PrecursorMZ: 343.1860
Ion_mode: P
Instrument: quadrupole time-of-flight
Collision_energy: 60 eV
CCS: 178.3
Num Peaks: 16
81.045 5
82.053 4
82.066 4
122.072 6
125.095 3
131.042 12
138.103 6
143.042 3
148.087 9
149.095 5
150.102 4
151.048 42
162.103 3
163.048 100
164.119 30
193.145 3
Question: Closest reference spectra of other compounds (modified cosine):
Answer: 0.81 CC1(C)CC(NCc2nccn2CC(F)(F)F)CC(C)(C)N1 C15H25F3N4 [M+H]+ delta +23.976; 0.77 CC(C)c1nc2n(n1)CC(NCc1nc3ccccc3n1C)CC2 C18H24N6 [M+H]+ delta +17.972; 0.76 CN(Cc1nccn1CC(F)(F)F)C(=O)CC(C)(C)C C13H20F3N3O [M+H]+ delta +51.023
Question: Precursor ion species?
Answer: [M+H]+
Question: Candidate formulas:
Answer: C15H21F3N6 (+2.2 ppm), C22H24F2O (-2.3 ppm), C16H32ClFO2S (-2.4 ppm), C17H30N2OS2 (-3.6 ppm); 43 CHNOPSFCl formulas within 10 ppm
Question: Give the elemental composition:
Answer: C15H21F3N6
Question: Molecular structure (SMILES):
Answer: CC(C)c1nc2n(n1)CC(NCc1nccn1CC(F)(F)F)CC2
